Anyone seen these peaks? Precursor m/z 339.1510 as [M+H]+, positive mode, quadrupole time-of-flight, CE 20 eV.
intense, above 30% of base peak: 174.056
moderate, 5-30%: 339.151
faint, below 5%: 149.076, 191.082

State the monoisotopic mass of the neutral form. 338.1431. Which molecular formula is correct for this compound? C20H19FN2O2. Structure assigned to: N-{[1-(4-fluorophenyl)cyclopropyl]methyl}-2-oxo-1,2,3,4-tetrahydroquinoline-6-carboxamide. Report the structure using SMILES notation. O=C1CCc2cc(C(=O)NCC3(c4ccc(F)cc4)CC3)ccc2N1.
